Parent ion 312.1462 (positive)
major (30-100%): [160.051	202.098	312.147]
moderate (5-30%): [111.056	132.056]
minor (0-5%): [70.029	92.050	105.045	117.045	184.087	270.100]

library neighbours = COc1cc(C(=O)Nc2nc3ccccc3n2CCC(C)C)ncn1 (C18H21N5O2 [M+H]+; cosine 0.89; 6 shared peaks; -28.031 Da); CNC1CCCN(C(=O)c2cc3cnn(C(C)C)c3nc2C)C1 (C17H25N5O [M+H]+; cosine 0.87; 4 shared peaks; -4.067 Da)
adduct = [M+H]+
formula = C16H17N5O2
groups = amide; methoxy; benzene ring; imidazole; pyrimidine
smiles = CCCn1c(NC(=O)c2cc(OC)ncn2)nc2ccccc21
name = 6-methoxy-N-(1-propyl-1H-1,3-benzodiazol-2-yl)pyrimidine-4-carboxamide
instrument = Bruker timsTOF Pro 2
collision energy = 20/40/60 eV combined
ccs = 172.0
